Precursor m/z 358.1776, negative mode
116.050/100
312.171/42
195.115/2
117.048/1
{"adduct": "[M+HCOO]-", "formula": "C18H23N3O2", "neutral_losses": "CH2O2 (formic acid from the adduct) to 312.171", "smiles": "C1CCC(NC(=O)Cc2ccc(C#N)cc2)C1N1CCC(O)C1", "name": "2-(4-cyanophenyl)-N-[(1R,2S)-2-(3-hydroxypyrrolidin-1-yl)cyclopentyl]acetamide", "instrument": "Bruker timsTOF Pro 2", "collision_energy": "stepped 20/40/60 eV", "ccs": "195.8"}
